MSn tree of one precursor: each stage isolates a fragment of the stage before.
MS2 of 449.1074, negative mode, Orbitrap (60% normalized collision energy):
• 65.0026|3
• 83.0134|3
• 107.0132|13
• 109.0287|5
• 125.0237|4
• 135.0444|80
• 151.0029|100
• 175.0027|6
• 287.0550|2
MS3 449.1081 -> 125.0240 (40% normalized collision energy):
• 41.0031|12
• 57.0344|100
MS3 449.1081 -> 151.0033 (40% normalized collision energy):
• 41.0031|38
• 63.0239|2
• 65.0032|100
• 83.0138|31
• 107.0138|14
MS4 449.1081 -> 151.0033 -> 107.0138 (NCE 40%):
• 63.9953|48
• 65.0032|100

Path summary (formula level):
C21H21O11- -(C15H16O8)-> C6H5O3-
C21H21O11- -(C14H18O7)-> C7H3O4- -(CO2)-> C6H3O2-
Give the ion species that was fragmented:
[M-H]-
What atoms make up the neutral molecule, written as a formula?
C21H22O11
Molecular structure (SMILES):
c1(O)cc(OC2OC(CO)C(O)C(O)C2O)cc2c1C(=O)CC(c1ccc(O)c(O)c1)O2
Name:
Eriodictyol-7-O-glucoside
